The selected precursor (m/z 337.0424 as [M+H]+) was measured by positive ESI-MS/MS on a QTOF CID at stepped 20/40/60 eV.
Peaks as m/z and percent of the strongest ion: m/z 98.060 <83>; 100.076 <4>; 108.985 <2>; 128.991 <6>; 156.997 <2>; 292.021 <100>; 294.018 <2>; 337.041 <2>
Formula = C12H14ClFN2O4S
Smiles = CC1OCCN(S(=O)(=O)c2ccc(F)c(Cl)c2)C1C(N)=O
